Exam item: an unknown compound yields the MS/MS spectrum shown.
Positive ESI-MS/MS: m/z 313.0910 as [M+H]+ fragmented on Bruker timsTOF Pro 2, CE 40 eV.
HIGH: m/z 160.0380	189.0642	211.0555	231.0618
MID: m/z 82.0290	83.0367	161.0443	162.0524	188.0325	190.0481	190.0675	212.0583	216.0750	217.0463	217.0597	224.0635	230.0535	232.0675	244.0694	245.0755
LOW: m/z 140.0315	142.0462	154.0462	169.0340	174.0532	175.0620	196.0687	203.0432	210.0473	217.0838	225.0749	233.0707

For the [M+H]+ case the neutral comes to 313.0910 - 1.0073 = 312.0837 Da.
Formula: C13H11F3N4O2, +1.0 ppm, RDBE 9 (one of 62 candidates at 10 ppm).
Interpretation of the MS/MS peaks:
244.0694 C10H9F3N3O+, loss of C3H3NO
230.0535 C9H7F3N3O+, loss of C4H5NO
225.0749 C12H9N4O+, loss of CH3F3O
224.0635 C10H8F2N3O+, loss of C3H4FNO
216.0750 C9H9F3N3+, loss of C4H3NO2
210.0473 C9H6F2N3O+, loss of C4H6FNO
82.0290 C4H4NO+, loss of C9H8F3N3O
Confirmed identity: 1,6-dimethyl-2-[(1,2-oxazol-3-yl)methyl]-4-(trifluoromethyl)-1H,2H,3H-pyrazolo[3,4-b]pyridin-3-one, C13H11F3N4O2, Cc1cc(C(F)(F)F)c2c(=O)n(Cc3ccon3)n(C)c2n1
